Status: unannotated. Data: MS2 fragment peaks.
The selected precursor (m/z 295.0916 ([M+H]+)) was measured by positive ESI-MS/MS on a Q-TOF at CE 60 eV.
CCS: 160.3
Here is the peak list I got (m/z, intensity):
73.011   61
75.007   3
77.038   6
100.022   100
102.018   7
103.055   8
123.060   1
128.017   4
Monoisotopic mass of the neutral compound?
294.0838
Which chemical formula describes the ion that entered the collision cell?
C14H16FN2O2S+
Assign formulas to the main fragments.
128.017 C5H6NOS+; 77.038 C6H5+
Deduce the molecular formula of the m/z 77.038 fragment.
C6H5+
Q: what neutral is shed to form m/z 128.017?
C9H10FNO
Any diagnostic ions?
77.038 = phenyl
Identify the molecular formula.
C14H15FN2O2S
Double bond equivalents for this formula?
8
Substructures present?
amide, benzene ring, thiazole, aryl fluoride
Compound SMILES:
Cc1csc(=O)n1CC(=O)NCCc1ccc(F)cc1
Putative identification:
N-[2-(4-fluorophenyl)ethyl]-2-(4-methyl-2-oxo-2,3-dihydro-1,3-thiazol-3-yl)acetamide
